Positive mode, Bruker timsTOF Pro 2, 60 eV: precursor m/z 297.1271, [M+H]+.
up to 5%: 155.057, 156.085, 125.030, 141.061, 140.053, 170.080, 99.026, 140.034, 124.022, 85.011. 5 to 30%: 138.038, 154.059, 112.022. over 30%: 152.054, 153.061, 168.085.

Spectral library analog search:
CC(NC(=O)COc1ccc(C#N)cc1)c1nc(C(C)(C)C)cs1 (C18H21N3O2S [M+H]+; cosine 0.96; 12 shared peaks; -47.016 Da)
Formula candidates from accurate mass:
C14H20N2O3S (+1.2 ppm), C8H21N6O2PS (+4.7 ppm), C10H20N2O8 (-7.2 ppm); 34 CHNOPSFCl formulas within 10 ppm
What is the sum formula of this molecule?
C14H20N2O3S
Can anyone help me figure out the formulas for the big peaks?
168.085 C9H14NS+, 156.085 C8H14NS+, 155.057 C7H9NO3+, 154.059 C7H10N2S+, 153.061 C8H11NS+, 152.054 C8H10NS+, 138.038 C7H8NS+, 112.022 C5H6NS+
Translate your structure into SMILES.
CC(C)(C)c1csc(CCNC(=O)C2CC2C(=O)O)n1
